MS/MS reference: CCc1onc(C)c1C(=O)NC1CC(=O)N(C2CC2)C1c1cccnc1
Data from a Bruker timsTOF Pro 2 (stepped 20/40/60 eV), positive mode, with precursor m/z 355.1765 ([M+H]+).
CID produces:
tall (above 30% of base peak)	355.1770 [C19H23N4O3+] 201.1030 [C12H13N2O+] 173.1081 [C11H13N2+]
medium (5-30%)	118.0658 [C8H8N+] 145.0768 [C9H9N2+] 138.0559 [C7H8NO2+] 117.0582 [C8H7N+] 256.1091 [C14H14N3O2+] 91.0553
CCS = 194.2
